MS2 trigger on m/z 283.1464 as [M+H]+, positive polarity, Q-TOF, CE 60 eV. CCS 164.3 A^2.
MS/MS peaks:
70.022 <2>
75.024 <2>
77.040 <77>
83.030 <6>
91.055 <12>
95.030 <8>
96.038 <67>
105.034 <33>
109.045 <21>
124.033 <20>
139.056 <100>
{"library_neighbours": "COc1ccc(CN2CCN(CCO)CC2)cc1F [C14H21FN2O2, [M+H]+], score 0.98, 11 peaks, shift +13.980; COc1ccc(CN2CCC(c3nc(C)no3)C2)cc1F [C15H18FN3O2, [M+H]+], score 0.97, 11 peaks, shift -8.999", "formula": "C14H19FN2O3", "fragments": "139.056 C8H8FO+; 124.033 C7H5FO+; 109.045 C7H6F+; 96.038 C6H5F+; 95.030 C6H4F+; 83.030 C5H4F+", "smiles": "COc1ccc(CN2CCOC(C)C2C(N)=O)cc1F"}
